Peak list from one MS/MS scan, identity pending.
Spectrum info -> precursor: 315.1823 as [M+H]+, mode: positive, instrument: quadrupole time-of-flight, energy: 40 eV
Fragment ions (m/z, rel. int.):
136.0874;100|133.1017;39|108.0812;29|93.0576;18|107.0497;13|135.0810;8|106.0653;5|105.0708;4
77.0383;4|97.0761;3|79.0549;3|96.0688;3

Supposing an [M+H]+ ion, M works out to 315.1823 - 1.0073 = 314.1750 Da.
formula_candidates=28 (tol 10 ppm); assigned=C17H22N4O2; error=+2.4 ppm; rdbe=9
Major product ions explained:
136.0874 C7H10N3+, loss of C10H13NO2
135.0810 C9H11O+, loss of C8H12N4O
108.0812 C7H10N+, loss of C10H13N3O2
107.0497 C7H7O+, loss of C10H16N4O; hydroxybenzyl
106.0653 C7H8N+, loss of C10H15N3O2
105.0708 C8H9+, loss of C9H14N4O2
93.0576 C6H7N+, loss of C11H16N3O2
77.0383 C6H5+, loss of C11H18N4O2; phenyl
Identified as CCOc1ccc(CC(=O)NC2CCc3nnn(C)c3C2)cc1 (molecular formula C17H22N4O2).
